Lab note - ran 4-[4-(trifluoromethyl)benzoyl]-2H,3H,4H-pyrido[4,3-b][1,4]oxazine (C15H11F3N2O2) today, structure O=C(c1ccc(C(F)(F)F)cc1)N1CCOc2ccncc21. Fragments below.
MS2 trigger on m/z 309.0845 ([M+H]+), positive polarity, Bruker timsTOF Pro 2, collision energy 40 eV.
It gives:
95.0368 3
109.0526 9
121.0402 3
126.0281 2
135.0560 10
136.0634 8
145.0266 27
154.0231 4
173.0216 100
309.0847 9
